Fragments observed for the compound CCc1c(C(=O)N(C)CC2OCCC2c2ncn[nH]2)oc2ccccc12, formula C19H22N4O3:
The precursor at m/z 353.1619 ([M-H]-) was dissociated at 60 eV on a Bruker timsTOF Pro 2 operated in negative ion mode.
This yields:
94.0419 (94), 101.0402 (233), 106.0429 (21), 107.0488 (193), 108.0570 (180), 117.0348 (267), 117.0717 (999), 119.0375 (28), 120.0575 (703), 122.0714 (52), 130.0434 (34), 135.0677 (141), 143.0496 (51), 145.0663 (996), 181.1077 (34)
